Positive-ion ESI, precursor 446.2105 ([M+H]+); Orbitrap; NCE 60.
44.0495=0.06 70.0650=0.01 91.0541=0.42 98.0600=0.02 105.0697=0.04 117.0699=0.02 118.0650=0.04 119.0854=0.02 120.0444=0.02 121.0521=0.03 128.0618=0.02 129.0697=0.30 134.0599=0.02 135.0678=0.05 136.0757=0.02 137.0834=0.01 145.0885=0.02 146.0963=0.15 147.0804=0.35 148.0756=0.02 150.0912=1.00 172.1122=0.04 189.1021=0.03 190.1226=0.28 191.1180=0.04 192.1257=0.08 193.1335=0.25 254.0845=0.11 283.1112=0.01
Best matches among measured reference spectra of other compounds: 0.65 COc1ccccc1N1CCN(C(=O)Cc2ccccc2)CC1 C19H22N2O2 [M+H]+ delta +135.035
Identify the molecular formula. C23H31N3O4S
What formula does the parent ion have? C23H32N3O4S+
The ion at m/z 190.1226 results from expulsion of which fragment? C11H16N2O3S
Canonical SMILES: COc1ccccc1N1CCN(S(=O)(=O)CCNC(=O)CCCc2ccccc2)CC1
